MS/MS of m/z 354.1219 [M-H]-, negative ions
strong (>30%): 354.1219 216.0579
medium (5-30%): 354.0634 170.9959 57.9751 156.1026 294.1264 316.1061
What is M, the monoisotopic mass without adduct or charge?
355.1299
Which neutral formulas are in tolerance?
C11H23Cl2N7O2 (+0.4 ppm), C16H22ClN3O4 (-2.0 ppm), C10H22F4N3O4P (+2.2 ppm); 34 CHNOPSFCl formulas within 5 ppm
Determine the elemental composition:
C16H22ClN3O4
Which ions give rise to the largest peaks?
316.1061 C13H19ClN3O4-; 294.1264 C16H21ClNO2-; 170.9959 C6H4ClN2O2-; 156.1026 C8H14NO2-
Structure, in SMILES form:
CC(C(=O)Nc1cc([N+](=O)[O-])ccc1Cl)N(C)CC1CCCC1O
Which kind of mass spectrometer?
Orbitrap ID-X
Which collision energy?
NCE 20%
